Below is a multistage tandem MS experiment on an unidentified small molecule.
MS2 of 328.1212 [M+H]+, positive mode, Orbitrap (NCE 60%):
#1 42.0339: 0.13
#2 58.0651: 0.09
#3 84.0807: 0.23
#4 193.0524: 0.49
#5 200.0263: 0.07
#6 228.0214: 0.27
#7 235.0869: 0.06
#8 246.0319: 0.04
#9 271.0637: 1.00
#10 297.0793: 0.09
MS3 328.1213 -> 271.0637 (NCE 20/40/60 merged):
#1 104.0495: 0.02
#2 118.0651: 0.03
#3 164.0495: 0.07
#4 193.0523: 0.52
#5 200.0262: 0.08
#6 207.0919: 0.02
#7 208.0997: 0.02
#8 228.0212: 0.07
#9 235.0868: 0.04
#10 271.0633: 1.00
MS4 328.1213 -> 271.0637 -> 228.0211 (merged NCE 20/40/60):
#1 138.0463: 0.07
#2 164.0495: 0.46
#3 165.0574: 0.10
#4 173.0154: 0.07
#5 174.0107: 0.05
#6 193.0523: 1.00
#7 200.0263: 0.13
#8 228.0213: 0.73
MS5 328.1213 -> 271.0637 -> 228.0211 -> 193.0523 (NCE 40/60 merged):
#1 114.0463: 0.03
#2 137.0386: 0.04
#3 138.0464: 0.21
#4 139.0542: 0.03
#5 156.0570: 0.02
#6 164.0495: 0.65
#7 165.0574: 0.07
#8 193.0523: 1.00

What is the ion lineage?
C18H19ClN3O+ -(C3H7N)-> C15H12ClN2O+ -(C2H5N)-> C13H7ClNO+ -(Cl)-> C13H7NO+
Which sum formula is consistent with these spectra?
C18H18ClN3O
Q: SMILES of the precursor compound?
CN1CCN(C2=Nc3ccccc3Oc3ccc(Cl)cc32)CC1
Proposed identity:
loxapine
